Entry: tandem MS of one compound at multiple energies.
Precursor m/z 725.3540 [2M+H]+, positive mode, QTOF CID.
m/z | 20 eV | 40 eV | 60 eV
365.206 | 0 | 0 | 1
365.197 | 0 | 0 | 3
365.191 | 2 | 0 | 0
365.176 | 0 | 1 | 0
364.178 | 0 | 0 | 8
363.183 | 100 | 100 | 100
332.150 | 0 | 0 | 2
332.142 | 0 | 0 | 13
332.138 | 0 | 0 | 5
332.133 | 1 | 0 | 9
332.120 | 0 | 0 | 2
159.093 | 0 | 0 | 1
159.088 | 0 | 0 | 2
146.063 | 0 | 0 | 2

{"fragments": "363.183 C21H23N4O2+", "formula": "C21H22N4O2", "smiles": "n1(CC(=O)Nc2cccc(C(=O)NC)c2C)c(C2CC2)nc2ccccc21"}
